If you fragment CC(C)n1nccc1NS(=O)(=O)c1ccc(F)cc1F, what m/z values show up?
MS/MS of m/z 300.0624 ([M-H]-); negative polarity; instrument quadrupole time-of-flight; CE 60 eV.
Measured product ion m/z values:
mz,intensity,formula
63.9638,4,O2S-
65.0153,4,
73.0087,8,C6H-
82.0413,17,C3H4N3-
93.0151,100,C6H2F-
108.0574,8,
113.0230,59,
120.0249,4,
133.0332,12,
143.9914,4,
163.9970,8,
191.9918,16,
250.0085,5,C10H5FN3O2S-
CCS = 161.2
